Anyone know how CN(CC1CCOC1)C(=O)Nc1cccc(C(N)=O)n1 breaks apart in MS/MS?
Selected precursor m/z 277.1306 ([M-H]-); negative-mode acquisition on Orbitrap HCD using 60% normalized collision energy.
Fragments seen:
119.025 / 131 <C6H3N2O->
93.045 / 184 <C5H5N2->
91.030 / 392 <C5H3N2->
41.998 / 1000 <CNO->
